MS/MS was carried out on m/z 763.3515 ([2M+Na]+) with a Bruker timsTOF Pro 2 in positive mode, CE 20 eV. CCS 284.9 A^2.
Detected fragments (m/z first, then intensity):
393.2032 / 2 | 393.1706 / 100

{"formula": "C20H23FN4O2", "precursor_ion": "C40H46F2N8NaO4+"}
